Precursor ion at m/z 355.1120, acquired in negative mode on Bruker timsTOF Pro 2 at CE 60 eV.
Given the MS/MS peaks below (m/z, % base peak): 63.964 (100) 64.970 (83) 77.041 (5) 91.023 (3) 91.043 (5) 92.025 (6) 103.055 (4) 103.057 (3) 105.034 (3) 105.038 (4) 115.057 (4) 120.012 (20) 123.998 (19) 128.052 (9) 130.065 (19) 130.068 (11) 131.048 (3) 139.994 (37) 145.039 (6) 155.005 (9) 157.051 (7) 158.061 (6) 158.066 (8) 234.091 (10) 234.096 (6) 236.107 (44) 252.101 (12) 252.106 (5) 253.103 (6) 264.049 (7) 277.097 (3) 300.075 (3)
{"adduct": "[M-H]-", "neutral_mass": "356.1195", "precursor_ion": "C19H19N2O3S-", "fragments": "236.107 C16H14NO-, 139.994 C6H4O2S-, 120.012 C3H6NO2S-, 64.970 HO2S-, 63.964 O2S-", "formula": "C19H20N2O3S", "smiles": "O=C(c1cccc(S(=O)(=O)NC2CC2)c1)N1CCc2ccccc2C1", "name": "N-cyclopropyl-3-(1,2,3,4-tetrahydroisoquinoline-2-carbonyl)benzene-1-sulfonamide"}
